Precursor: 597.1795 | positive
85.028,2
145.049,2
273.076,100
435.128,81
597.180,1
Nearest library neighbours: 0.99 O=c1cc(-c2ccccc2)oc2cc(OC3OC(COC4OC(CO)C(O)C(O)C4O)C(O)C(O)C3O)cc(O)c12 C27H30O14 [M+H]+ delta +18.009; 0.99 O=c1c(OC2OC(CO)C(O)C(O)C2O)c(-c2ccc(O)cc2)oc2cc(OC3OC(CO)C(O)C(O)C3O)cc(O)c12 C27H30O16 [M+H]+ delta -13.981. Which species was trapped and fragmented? [M+H]+. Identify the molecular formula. C27H32O15. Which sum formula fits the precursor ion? C27H33O15+. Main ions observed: 435.128 C21H23O10+, 273.076 C15H13O5+. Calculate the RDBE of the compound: 12. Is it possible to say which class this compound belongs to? Naphthopyrans. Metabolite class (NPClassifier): Polyketides; Xanthones. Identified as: Isorubrofusarin-6-O-|A-gentiobioside. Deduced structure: COc1cc(OC2OC(COC3OC(CO)C(O)C(O)C3O)C(O)C(O)C2O)c2c(c1)cc(O)c1c(=O)cc(C)oc12. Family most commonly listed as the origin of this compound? Fabaceae. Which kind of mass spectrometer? Orbitrap ID-X. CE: NCE 20.
